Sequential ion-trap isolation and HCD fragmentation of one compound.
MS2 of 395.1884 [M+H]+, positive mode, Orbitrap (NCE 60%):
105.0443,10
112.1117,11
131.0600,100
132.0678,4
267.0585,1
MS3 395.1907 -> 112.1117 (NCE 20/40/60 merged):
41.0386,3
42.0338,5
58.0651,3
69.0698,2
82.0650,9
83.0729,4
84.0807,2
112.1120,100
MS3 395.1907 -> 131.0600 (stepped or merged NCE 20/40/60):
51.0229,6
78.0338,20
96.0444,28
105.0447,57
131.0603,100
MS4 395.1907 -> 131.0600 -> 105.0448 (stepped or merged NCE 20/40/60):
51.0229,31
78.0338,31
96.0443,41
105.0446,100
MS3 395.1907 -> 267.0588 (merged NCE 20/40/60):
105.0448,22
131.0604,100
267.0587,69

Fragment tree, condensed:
C22H27N4OS+ -(C15H13N3OS)-> C7H14N+
C22H27N4OS+ -(C14H20N2OS)-> C8H7N2+ -(C2H2)-> C6H5N2+
C22H27N4OS+ -(C7H16N2)-> C15H11N2OS+
Formula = C22H26N4OS
Smiles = n1c(CSc2ccccc2C(=O)NCC2CCN(C)CC2)cn2ccccc12
